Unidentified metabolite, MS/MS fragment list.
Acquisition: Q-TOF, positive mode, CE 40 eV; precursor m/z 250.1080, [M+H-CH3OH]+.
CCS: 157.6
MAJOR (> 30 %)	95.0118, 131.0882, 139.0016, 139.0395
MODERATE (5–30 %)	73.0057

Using [M+H-CH3OH]+, the arithmetic 250.1080 + 31.0189 gives 281.1269 Da for M.
Only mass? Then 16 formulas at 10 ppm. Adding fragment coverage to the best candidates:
C14H19NO5 +2.2 ppm, 76%
C9H20ClN5O3 +5.2 ppm, 74%
C8H20N5O4P +5.9 ppm, 74%
Of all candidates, C14H19NO5 explains the product ions best (+2.2 ppm, RDBE 6).
Proposed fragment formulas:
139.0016 C6H3O4+, loss of C7H13N
95.0118 C5H3O2+, loss of C8H13NO2
Assign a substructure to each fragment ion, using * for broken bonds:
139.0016 *C(=O)c1ccc(C(=O)O)o1
Candidate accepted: COC1(C)CC(NC(=O)c2ccc(C(=O)O)o2)C1(C)C, C14H19NO5.
